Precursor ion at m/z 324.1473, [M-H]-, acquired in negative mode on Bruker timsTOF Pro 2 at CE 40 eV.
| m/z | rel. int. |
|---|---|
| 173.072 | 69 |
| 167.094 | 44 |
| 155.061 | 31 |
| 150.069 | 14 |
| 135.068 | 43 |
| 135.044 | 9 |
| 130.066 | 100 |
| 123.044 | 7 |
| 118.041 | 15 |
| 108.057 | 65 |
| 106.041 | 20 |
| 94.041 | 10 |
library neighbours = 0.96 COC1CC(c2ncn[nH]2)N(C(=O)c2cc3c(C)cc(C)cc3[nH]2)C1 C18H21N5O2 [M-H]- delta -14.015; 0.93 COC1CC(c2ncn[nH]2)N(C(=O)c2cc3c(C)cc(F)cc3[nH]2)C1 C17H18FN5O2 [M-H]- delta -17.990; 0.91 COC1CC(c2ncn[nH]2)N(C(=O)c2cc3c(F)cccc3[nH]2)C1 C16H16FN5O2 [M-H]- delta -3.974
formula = C17H19N5O2
smiles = COC1CC(c2ncn[nH]2)N(C(=O)c2cc3ccc(C)cc3[nH]2)C1
